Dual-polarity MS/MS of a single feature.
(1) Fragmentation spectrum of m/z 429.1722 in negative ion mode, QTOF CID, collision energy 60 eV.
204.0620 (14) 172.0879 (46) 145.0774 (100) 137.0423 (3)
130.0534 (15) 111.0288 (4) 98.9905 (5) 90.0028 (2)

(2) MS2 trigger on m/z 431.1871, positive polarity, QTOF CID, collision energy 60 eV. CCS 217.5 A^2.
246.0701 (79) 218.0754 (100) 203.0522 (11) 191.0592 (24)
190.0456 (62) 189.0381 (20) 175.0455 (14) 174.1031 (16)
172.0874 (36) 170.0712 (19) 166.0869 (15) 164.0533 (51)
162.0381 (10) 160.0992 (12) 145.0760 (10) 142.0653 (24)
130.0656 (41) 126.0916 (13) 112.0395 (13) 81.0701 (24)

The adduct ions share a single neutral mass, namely 430.1795 from 429.1722 as [M-H]-; 430.1798 from 431.1871 as [M+H]+.
Formula: C20H26N6O3S
Which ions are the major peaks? from the [M-H]- precursor, 204.0620 C10H10N3S-, 172.0879 C10H10N3-, 98.9905 C4H3OS-
What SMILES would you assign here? CCc1ccccc1-n1cnnc1SCC(=O)NC1CCC(C(=O)NC(N)=O)CC1
